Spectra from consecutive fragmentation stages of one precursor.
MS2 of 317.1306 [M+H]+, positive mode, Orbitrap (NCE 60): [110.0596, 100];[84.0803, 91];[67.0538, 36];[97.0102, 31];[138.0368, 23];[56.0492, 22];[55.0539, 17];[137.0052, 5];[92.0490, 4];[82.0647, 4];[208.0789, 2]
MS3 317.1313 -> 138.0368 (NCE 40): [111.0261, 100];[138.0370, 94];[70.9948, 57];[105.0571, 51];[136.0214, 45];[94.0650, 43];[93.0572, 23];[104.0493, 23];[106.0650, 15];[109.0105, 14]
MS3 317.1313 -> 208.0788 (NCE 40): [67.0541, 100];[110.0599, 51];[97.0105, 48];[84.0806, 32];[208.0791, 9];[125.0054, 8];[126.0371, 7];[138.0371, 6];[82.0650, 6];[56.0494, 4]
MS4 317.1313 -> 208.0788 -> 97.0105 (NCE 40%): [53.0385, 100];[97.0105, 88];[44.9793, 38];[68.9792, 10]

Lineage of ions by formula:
C17H21N2O2S+ -(C10H13NO2)-> C7H8NS+
C17H21N2O2S+ -(C6H7NO)-> C11H14NOS+ -(C6H9NO)-> C5H5S+
Q: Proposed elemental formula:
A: C17H20N2O2S
Q: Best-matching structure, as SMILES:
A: Cc1cccc(OC2CCN(C(=O)Cc3cccs3)CC2)n1
